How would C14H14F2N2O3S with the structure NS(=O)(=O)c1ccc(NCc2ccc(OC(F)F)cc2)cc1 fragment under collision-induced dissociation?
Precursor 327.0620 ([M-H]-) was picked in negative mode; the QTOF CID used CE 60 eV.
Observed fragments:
High [> 30 %]: 143.031 [C7H5F2O-] 78.974 [HNO2S-] 77.966 [NO2S-] 79.982 [H2NO2S-] 211.064 262.068
Mid [5–30 %]: 75.025 120.046 [C7H6NO-] 119.061 170.014 92.051 [C6H6N-] 63.963 [O2S-] 156.011 [C6H6NO2S-] 196.077 [C13H10NO-] 183.025 107.037
